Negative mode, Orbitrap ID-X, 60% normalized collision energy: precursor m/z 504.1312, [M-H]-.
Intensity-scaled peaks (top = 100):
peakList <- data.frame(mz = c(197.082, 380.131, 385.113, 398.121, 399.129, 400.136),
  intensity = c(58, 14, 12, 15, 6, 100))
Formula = C26H21F2N5O2S
Class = Benzimidazoles / Phenylbenzimidazoles
Groups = aniline nitrogen; sulfonamide; benzene ring; imidazole; pyrazole; aryl fluoride
Smiles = Cn1cc(-c2ccc3c(c2)ncn3-c2cc(NS(=O)(=O)C3CC3)cc(-c3ccc(F)cc3F)c2)cn1
